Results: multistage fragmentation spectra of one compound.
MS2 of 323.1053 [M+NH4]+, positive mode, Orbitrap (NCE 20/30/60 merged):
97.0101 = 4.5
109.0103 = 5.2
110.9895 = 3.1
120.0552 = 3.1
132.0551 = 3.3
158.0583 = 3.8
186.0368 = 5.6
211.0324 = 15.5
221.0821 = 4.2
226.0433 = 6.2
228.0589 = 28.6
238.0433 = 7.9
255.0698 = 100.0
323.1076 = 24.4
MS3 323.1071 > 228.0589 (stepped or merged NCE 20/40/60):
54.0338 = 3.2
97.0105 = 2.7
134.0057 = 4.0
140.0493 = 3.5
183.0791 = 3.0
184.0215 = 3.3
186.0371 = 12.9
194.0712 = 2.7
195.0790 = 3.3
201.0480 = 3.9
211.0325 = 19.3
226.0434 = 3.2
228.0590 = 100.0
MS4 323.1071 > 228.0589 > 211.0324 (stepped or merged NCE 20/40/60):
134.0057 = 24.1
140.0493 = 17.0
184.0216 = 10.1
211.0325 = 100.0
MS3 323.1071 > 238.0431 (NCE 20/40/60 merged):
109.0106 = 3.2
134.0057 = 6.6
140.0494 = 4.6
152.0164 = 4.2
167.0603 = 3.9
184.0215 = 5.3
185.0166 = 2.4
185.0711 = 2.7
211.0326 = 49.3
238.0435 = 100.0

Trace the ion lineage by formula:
C15H19N2O4S+ -(CH7N2O3)-> C14H12OS+
Question: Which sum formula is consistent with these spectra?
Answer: C15H15NO4S
Question: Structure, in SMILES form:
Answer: Cc1ccsc1C(O)CNC(=O)c1ccc2c(c1)OCO2
